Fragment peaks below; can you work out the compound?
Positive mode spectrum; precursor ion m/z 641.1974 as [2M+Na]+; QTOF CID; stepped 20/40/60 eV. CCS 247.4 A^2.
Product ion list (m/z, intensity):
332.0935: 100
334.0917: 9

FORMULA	C15H19NO4S
SMILES	Cc1cc2cc(C(=O)NC(C)CS(C)(=O)=O)oc2cc1C
